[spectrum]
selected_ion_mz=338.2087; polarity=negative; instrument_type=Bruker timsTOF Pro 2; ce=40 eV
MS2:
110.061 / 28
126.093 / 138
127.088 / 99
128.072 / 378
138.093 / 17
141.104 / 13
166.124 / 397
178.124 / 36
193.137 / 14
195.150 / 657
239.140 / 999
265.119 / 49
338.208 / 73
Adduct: [M-H]-
Neutral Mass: 339.2158
Candidate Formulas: C17H29N3O4 (+0.5 ppm), C15H34NO5P (-4.4 ppm), C17H32ClF2NO (+5.7 ppm), C17H29F4NO (-7.5 ppm), C13H25N9O2 (+8.4 ppm); 24 CHNOPSFCl formulas within 10 ppm
Formula: C17H29N3O4
Precursor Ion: C17H28N3O4-
Smiles: CC(C)CNC(=O)N1CCCC(C(=O)N2CCC(C(=O)O)CC2)C1
Name: 1-{1-[(2-methylpropyl)carbamoyl]piperidine-3-carbonyl}piperidine-4-carboxylic acid
